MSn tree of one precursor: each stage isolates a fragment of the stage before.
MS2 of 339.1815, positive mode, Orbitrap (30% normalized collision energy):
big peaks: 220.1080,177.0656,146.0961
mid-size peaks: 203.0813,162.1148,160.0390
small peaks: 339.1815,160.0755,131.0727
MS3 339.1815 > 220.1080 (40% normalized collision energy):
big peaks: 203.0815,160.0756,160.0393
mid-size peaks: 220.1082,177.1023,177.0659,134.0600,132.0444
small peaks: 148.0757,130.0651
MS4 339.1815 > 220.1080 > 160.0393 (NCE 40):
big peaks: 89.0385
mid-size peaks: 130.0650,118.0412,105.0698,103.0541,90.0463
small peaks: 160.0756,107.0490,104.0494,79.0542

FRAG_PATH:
C19H23N4O2+ -(C8H9N)-> C11H14N3O2+ -(C2H8N2)-> C9H6NO2+
- Which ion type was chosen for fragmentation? [M+H]+
- Molecular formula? C19H22N4O2
- Propose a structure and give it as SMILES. CN1CCN(C(=O)c2ccc(CNC(N)=O)cc2)Cc2ccccc21
